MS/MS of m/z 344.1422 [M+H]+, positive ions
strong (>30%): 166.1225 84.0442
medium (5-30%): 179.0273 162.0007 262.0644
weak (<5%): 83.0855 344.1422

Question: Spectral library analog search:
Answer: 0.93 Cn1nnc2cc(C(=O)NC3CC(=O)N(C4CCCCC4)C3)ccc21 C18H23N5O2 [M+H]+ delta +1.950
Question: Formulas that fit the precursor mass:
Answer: C18H21N3O2S (-1.5 ppm), C18H18F5N (-3.0 ppm), C11H21N9S2 (-3.5 ppm), C13H24F3N3S2 (-4.2 ppm); 30 CHNOPSFCl formulas within 5 ppm
Question: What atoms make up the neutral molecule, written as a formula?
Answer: C18H21N3O2S
Question: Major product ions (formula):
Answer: 179.0273 C8H7N2OS+; 166.1225 C10H16NO+; 84.0442 C4H6NO+
Question: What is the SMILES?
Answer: O=C(NC1CC(=O)N(C2CCCCC2)C1)c1cnc2ccsc2c1
Question: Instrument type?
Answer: Orbitrap ID-X
Question: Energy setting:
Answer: 30% (normalized)
